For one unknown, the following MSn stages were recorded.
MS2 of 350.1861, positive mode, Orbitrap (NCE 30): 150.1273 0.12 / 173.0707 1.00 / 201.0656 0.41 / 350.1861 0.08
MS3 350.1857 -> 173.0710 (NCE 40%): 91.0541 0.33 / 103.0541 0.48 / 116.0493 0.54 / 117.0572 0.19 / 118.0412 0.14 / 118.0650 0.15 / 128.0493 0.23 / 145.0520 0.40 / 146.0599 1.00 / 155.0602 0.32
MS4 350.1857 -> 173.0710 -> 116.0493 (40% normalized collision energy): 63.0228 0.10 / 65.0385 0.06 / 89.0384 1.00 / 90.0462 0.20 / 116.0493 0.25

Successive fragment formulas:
C21H24N3O2+ -(C11H15NO)-> C10H9N2O+ -(C2H3NO)-> C8H6N+
Adduct	[M+H]+
Formula	C21H23N3O2
Smiles	CCCCc1ccc(NC(=O)Cc2nn(C)c(=O)c3ccccc23)cc1
